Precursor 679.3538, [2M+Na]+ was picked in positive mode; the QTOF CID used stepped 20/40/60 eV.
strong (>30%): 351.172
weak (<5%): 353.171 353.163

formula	C16H28N2O3S
